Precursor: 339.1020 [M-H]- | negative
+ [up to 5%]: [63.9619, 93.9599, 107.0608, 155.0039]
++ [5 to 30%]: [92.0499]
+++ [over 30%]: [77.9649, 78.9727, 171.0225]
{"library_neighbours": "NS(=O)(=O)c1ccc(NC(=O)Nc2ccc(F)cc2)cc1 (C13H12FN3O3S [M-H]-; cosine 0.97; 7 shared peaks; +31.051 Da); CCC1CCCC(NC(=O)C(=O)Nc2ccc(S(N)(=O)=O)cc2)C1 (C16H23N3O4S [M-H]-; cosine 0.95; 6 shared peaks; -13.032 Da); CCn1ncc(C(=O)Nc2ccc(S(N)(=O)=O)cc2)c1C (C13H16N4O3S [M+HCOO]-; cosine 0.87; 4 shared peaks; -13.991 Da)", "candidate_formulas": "C15H20N2O5S (0.0 ppm), C9H19F3N2O8 (-0.2 ppm), C12H18F2N2O7 (+3.1 ppm), C16H21FN2OS2 (+3.9 ppm), C18H19F3OS (-4.7 ppm); 42 CHNOPSFCl formulas within 5 ppm", "formula": "C15H20N2O5S", "fragments": "92.0499 C6H6N-; 78.9727 HNO2S-; 77.9649 NO2S-", "groups": "lactone, amide, sulfonamide, benzene ring", "smiles": "CC1(C)CC(CCC(=O)Nc2ccc(S(N)(=O)=O)cc2)C(=O)O1", "name": "3-(5,5-dimethyl-2-oxooxolan-3-yl)-N-(4-sulfamoylphenyl)propanamide", "instrument": "Orbitrap ID-X", "collision_energy": "NCE 60%"}
